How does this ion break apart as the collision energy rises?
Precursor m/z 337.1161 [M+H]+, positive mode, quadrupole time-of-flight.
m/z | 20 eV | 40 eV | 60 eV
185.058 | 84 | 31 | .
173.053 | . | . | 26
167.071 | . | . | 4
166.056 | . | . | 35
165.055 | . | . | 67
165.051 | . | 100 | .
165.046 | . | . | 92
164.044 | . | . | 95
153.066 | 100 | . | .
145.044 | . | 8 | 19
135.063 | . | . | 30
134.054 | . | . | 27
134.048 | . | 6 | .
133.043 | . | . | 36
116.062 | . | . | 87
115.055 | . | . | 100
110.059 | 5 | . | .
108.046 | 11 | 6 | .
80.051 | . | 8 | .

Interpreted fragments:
185.058 C10H8F3+, 165.051 C10H7F2+, 153.066 C7H9N2O2+, 145.044 C10H6F+, 116.062 C9H8+
What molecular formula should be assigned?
C17H15F3N2O2
What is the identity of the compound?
3-cyclopropyl-N-[1-(trifluoromethyl)-2,3-dihydro-1H-inden-1-yl]-1,2-oxazole-5-carboxamide
In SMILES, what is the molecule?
O=C(NC1(C(F)(F)F)CCc2ccccc21)c1cc(C2CC2)no1
